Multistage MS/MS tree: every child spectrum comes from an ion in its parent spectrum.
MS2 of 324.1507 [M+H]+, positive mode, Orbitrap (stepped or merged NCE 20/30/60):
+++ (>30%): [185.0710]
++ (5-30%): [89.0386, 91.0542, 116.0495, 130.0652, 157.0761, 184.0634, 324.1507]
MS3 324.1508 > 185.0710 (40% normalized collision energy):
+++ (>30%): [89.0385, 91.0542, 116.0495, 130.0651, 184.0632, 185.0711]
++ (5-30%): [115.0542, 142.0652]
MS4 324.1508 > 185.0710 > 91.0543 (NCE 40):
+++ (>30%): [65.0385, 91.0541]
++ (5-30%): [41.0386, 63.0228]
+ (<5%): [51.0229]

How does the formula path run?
C19H19FN3O+ -(C8H10FN)-> C11H9N2O+ -(C4H2N2O)-> C7H7+
Suggest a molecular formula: C19H18FN3O. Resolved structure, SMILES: Fc1ccccc1CCNCc1cccc(Oc2ncccn2)c1.
